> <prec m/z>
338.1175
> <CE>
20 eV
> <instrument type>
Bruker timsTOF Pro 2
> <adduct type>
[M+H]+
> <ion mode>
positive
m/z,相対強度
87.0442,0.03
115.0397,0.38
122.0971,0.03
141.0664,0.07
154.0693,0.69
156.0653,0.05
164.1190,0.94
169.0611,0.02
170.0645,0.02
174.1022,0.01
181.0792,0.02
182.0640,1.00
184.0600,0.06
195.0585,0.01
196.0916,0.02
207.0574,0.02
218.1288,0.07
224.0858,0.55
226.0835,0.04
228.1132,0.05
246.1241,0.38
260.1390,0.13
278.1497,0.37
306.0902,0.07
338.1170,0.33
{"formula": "C15H19N3O4S", "smiles": "s1c2c(n(Cc3noc(CCC(=O)OC)n3)c1=O)CCCCC2"}
